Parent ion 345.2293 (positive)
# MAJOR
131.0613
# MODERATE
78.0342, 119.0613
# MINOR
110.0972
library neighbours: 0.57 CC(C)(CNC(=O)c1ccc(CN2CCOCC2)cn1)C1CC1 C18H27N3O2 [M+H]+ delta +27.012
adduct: [M+H]+
formula: C19H28N4O2
fragments: 131.0613 C8H7N2+; 119.0613 C7H7N2+; 78.0342 C5H4N+
smiles: CC(C)(C)OC(=O)NCC1CCCN(Cc2cnc3ccccn23)C1
name: tert-butyl N-{[1-({imidazo[1,2-a]pyridin-3-yl}methyl)piperidin-3-yl]methyl}carbamate
instrument: Bruker timsTOF Pro 2
collision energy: 60 eV
ccs: 182.7
